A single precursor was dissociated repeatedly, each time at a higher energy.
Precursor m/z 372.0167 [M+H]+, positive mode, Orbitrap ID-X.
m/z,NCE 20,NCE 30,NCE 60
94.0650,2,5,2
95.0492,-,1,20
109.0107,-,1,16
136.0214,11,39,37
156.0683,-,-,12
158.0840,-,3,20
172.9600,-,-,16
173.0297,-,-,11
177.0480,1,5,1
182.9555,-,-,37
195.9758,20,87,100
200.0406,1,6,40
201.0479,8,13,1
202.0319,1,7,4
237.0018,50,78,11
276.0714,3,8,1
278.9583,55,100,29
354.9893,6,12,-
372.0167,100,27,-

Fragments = 354.9893 C17H12BrN2S+; 278.9583 C11H8BrN2S+; 237.0018 C10H10BrN2+; 201.0479 C11H9N2S+; 200.0406 C11H8N2S+; 158.0840 C10H10N2+; 156.0683 C10H8N2+; 136.0214 C7H6NS+
Formula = C17H14BrN3S
Smiles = c1(NC(=S)c2cnn(-c3ccc(Br)cc3)c2C)ccccc1
